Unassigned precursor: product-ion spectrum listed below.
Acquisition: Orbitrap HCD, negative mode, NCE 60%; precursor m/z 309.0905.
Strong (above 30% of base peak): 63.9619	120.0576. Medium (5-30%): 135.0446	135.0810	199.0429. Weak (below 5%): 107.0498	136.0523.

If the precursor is [M-H]-, then M = 309.0905 + 1.0073 = 310.0978 Da.
Within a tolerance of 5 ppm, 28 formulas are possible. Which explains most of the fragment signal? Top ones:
C8H19N6O3PS +0.3 ppm, 100%
C9H19ClN6O2S -0.3 ppm, 100%
C14H18N2O4S -3.1 ppm, 100%
Equal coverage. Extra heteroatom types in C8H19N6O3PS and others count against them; C14H18N2O4S stands (-3.1 ppm, RDBE 7).
Fragment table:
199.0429 C9H11O3S-, loss of C5H6N2O
135.0810 C9H11O-, loss of C5H6N2O3S
120.0576 C8H8O-, loss of C6H9N2O3S
63.9619 O2S-, loss of C14H17N2O2
With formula C14H18N2O4S, the structure that explains the spectrum is c1(C)cc(C)cc(S(=O)(=O)Nc2c(C)noc2C)c1OC.
